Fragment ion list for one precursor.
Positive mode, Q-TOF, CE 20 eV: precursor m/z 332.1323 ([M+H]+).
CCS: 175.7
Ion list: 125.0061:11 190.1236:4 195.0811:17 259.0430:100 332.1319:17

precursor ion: C18H22NO3S+
fragments: 259.0430 C14H11O3S+, 190.1236 C12H16NO+, 125.0061 C6H5OS+
formula: C18H21NO3S
rdbe: 9
smiles: CC(C)CNC(=O)c1ccccc1CS(=O)(=O)c1ccccc1
